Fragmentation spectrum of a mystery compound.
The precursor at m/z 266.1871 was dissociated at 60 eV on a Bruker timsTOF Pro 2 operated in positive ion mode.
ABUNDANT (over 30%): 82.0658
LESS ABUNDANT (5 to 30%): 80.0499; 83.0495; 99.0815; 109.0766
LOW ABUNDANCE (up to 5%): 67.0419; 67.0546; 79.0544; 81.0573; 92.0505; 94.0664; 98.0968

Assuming [M+H]+, what neutral mass results? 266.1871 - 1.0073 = 265.1798 Da.
8 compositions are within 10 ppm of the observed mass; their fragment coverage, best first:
C14H23N3O2 +3.0 ppm, 100%
C7H20FN9O +8.8 ppm, 84%
C7H23N9S +0.4 ppm, 77%
C12H28NO3P -3.2 ppm, 9%
C11H24FN3O3 -1.3 ppm, 8%
Top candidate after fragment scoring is C14H23N3O2 at +3.0 ppm with RDBE 5.
Top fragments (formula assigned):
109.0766 C6H9N2+, loss of C8H15NO2
99.0815 C6H11O+, loss of C8H13N3O
83.0495 C5H7O+, loss of C9H17N3O
82.0658 C5H8N+, loss of C9H16N2O2
67.0419 C4H5N+, loss of C10H19N2O2
Putative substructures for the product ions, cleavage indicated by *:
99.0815 *C1(OC)CCCC1
83.0495 *OC1(*)CCCC1
82.0658 *C1CCNCC1
Pretty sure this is COC1(c2noc(CC3CCNCC3)n2)CCCC1 - formula checks out as C14H23N3O2.
